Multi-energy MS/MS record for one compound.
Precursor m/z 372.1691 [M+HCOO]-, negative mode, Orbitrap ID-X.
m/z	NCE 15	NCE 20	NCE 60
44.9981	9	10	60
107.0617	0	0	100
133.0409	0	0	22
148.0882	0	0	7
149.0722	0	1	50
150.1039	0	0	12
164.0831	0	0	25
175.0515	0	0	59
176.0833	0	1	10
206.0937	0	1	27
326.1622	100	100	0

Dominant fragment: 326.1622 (C17H20N5O2-) at low energy, 107.0617 (C6H7N2-) at high energy.
What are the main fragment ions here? 326.1622 C17H20N5O2-, 206.0937 C10H12N3O2-, 175.0515 C9H7N2O2-, 164.0831 C8H10N3O-, 150.1039 C8H12N3-, 149.0722 C8H9N2O-, 133.0409 C7H5N2O-, 107.0617 C6H7N2-
Which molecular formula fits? C17H21N5O2
Annotation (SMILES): CC(=O)Nc1cccc(NC(=O)CN2Cc3cn[nH]c3C(C)C2)c1
